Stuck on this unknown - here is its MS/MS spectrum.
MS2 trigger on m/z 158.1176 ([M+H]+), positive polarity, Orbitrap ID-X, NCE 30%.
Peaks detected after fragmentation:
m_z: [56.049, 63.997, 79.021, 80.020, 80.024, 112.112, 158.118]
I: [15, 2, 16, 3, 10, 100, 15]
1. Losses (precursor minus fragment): CH2O2 (formic acid (or H2O + CO)) to 112.112
2. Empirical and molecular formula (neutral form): C8H15NO2
3. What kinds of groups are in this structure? carboxylic acid; secondary amine; piperidine
4. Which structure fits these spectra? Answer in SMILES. CC1(C)CCNC(C(=O)O)C1
